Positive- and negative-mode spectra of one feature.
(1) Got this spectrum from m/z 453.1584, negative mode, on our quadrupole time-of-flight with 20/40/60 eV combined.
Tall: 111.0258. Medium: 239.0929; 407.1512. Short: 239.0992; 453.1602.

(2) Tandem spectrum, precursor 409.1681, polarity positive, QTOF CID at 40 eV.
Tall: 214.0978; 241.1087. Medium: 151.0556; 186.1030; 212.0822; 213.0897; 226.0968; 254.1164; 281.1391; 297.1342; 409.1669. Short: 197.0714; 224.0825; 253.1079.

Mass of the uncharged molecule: 408.1602 from 453.1584 as [M+HCOO]-, 408.1608 from 409.1681 as [M+H]+.
{"formula": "C22H21FN4O3", "fragments": "from the [M+H]+ precursor, 297.1342 C16H17N4O2+; 281.1391 C16H17N4O+; 253.1079 C14H13N4O+; 241.1087 C13H13N4O+; 151.0556 C9H8FO+", "smiles": "Cc1cc(C)cc(-n2ncc3c(=O)n(CC(O)COc4ccc(F)cc4)cnc32)c1"}
